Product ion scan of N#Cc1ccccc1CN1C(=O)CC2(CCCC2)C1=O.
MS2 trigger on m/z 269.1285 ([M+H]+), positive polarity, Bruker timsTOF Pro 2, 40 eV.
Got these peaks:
strong (>30%): 116.0502 [C8H6N+] 133.0769 [C8H9N2+]
medium (5-30%): 79.0543 [C6H7+] 81.0704 [C6H9+] 89.0391 [C7H5+] 109.0658 [C7H9O+] 159.0556 [C9H7N2O+]
CCS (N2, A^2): 157.9
